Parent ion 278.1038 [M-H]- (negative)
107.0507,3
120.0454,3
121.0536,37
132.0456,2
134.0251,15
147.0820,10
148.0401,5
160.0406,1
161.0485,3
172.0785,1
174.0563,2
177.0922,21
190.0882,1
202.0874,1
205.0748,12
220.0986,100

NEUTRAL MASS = 279.1107
FORMULA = C14H17NO5
PRECURSOR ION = C14H16NO5-
SMILES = Cc1cc(OCC(=O)O)ccc1NC(=O)C1CCCO1
NAME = 2-{3-methyl-4-[(2S)-oxolane-2-amido]phenoxy}acetic acid
INSTRUMENT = Bruker timsTOF Pro 2
COLLISION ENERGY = 40 eV
CCS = 177.1
